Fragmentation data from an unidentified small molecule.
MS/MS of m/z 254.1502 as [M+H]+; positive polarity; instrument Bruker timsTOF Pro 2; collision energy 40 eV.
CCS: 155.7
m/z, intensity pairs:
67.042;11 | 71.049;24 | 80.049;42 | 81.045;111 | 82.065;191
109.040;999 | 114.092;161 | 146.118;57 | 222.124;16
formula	C12H19N3O3
smiles	COCC1CC(OC)CN1C(=O)c1c[nH]c(C)n1
name	4-[(2S,4R)-4-methoxy-2-(methoxymethyl)pyrrolidine-1-carbonyl]-2-methyl-1H-imidazole
